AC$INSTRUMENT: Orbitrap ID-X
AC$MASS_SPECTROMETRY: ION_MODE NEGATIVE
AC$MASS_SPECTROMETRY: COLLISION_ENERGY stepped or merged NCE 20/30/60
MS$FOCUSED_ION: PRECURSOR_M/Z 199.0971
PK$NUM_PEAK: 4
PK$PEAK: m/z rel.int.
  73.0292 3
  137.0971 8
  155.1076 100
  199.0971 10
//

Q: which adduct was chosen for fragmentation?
[M-H]-
Candidate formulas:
C10H16O4 (-2.4 ppm), C11H17FS (+4.4 ppm)
Identify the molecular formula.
C10H16O4
Which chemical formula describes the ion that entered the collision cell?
C10H15O4-
What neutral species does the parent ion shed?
CO2 (carbon dioxide) to 155.1076
What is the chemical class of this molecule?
Lipids and lipid-like molecules > Fatty Acyls > Fatty acids and conjugates
Functional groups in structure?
carboxylic acid
Predicted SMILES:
CC(CC=CCC(C)C(=O)O)C(=O)O
